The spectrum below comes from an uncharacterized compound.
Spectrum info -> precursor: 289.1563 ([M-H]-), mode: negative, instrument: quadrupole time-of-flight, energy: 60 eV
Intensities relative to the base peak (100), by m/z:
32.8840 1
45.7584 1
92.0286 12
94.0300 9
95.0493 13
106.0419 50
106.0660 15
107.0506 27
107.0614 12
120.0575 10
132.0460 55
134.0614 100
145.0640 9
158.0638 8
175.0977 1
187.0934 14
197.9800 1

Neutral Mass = 290.1630
Precursor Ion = C16H21N2O3-
Formula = C16H22N2O3
Rdbe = 7
Groups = amide, lactam, methoxy, benzene ring
Smiles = C1(=O)CC(C)CC(C(=O)NCc2cc(C)cc(OC)c2)N1
Name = (2S,4S)-N-[(3-methoxy-5-methylphenyl)methyl]-4-methyl-6-oxopiperidine-2-carboxamide
